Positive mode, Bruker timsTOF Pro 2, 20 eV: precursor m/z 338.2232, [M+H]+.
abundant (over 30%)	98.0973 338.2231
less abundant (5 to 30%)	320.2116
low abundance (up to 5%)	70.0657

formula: C21H27N3O
fragments: 320.2116 C21H26N3+; 98.0973 C6H12N+
neutral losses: H2O (water) to 320.2116
smiles: Cc1ccc(CC(=O)Nc2ccccc2NC2CCN(C)CC2)cc1
